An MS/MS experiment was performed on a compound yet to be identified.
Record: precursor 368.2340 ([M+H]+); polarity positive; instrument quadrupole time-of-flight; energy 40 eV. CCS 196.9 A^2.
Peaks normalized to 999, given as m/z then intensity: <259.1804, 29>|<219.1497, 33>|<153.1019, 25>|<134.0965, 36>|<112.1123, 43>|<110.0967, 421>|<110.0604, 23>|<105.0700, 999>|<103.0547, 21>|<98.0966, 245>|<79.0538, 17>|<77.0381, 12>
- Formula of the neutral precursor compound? C22H29N3O2
- List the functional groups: amide; tertiary amine; benzene ring; pyridine; piperidine
- Write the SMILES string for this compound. Cc1ccccc1CNC(=O)C(C)N1CCC(Oc2ccncc2C)CC1
- Which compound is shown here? N-[(2-methylphenyl)methyl]-2-{4-[(3-methylpyridin-4-yl)oxy]piperidin-1-yl}propanamide
